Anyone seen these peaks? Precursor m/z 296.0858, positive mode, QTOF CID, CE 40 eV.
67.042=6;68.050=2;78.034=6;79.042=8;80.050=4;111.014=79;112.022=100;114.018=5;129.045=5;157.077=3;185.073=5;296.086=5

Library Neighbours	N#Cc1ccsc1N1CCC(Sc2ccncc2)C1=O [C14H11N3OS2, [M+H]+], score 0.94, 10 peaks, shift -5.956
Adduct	[M+H]+
Formula	C16H13N3OS
Fragments	157.077 C10H9N2+, 129.045 C8H5N2+, 112.022 C5H6NS+, 111.014 C5H5NS+, 80.050 C5H6N+, 79.042 C5H5N+, 78.034 C5H4N+, 67.042 C4H5N+
Smiles	N#Cc1ccc(N2CCC(Sc3ccncc3)C2=O)cc1
